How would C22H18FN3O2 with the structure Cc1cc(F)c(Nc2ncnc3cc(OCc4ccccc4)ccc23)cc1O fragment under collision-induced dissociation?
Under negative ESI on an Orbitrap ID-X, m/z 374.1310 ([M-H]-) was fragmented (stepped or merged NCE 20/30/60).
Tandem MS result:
# + [≤ 5 %]
283.0753, 354.1230
# ++ [5–30 %]
143.0247, 234.0664, 235.0744
# +++ [> 30 %]
262.0612, 263.0691, 374.1294
